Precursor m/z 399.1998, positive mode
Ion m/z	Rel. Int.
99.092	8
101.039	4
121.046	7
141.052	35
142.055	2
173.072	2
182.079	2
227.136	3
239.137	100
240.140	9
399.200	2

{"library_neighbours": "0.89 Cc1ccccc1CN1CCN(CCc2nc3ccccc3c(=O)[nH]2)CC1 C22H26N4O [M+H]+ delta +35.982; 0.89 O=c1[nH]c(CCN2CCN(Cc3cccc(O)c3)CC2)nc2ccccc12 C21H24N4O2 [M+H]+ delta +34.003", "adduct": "[M+H]+", "neutral_mass": "398.1918", "formula": "C22H24F2N4O", "rdbe": "12", "smiles": "CC(c1ccc(F)cc1F)N1CCN(CCc2nc3ccccc3c(=O)[nH]2)CC1", "name": "2-(2-{4-[1-(2,4-difluorophenyl)ethyl]piperazin-1-yl}ethyl)-3,4-dihydroquinazolin-4-one", "instrument": "Bruker timsTOF Pro 2", "collision_energy": "20/40/60 eV combined", "ccs": "194.2"}
